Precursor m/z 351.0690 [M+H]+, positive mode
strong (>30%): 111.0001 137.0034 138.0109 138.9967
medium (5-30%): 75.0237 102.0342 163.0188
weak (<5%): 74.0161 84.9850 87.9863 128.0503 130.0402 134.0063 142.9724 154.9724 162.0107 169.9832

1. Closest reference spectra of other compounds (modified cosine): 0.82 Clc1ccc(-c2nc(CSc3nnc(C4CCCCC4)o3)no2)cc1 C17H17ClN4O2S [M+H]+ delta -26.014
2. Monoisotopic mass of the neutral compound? 350.0604
3. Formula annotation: C15H15ClN4O2S
4. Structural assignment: CC(C)(C)c1nnc(SCc2noc(-c3ccc(Cl)cc3)n2)o1
5. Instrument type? Bruker timsTOF Pro 2
6. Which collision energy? 60 eV
7. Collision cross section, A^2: 184.5
